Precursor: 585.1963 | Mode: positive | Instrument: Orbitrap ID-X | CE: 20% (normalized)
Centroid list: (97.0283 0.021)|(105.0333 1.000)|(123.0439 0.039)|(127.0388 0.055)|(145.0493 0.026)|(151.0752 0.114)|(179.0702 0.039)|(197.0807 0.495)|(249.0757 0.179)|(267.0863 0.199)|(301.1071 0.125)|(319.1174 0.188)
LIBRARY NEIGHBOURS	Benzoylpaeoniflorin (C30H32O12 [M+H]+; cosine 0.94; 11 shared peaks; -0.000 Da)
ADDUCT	[M+H]+
CANDIDATE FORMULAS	C30H32O12 (-0.6 ppm), C31H37Cl2F3OS (-0.7 ppm), C19H31ClF6N8O2S (+1.2 ppm), C28H28F3N6O3P (-3.8 ppm), C15H35F6N8O3PS2 (-4.3 ppm); 371 CHNOPSFCl formulas within 5 ppm
FORMULA	C30H32O12
PRECURSOR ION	C30H33O12+
FRAGMENTS	319.1174 C17H19O6+; 267.0863 C13H15O6+; 249.0757 C13H13O5+; 197.0807 C10H13O4+; 105.0333 C7H5O+
SMILES	CC12CC(O)C3CC1(OC1OC(COC(=O)c4ccccc4)C(O)C(O)C1O)C3(COC(=O)c1ccccc1)C(=O)O2
NAME	Benzoylalbiflorin
REPORTED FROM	Paeonia lactiflora, Paeonia veitchii, Paeonia delavayi
